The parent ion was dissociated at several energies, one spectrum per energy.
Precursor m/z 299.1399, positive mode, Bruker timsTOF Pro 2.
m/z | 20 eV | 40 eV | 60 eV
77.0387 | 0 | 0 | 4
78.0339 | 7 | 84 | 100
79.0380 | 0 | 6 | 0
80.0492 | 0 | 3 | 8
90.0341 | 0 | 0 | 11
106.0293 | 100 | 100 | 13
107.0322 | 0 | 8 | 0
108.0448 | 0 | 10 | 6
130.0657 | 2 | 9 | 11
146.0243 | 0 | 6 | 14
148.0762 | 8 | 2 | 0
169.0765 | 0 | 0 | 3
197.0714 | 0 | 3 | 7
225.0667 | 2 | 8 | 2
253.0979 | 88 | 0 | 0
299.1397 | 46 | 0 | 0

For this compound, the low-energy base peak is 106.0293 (C6H4NO+) and the high-energy base peak is 78.0339 (C5H4N+).
{"adduct": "[M+H]+", "formula": "C17H18N2O3", "smiles": "c1ccc(N(CC)C(=O)c2cccnc2)c(C(=O)OCC)c1", "name": "ethyl 2-(N-ethylpyridine-3-amido)benzoate"}
